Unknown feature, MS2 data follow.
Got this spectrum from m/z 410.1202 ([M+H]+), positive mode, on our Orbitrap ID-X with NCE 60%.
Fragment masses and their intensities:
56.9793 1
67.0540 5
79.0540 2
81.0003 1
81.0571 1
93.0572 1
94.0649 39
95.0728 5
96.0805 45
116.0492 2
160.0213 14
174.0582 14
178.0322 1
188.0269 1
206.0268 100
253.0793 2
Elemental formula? C18H23N3O4S2
Substructure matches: amide; methoxy; sulfonamide; benzene ring; piperidine; thiazole
Putative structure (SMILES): COC1(CNC(=O)c2csc(-c3ccccc3)n2)CCN(S(C)(=O)=O)CC1
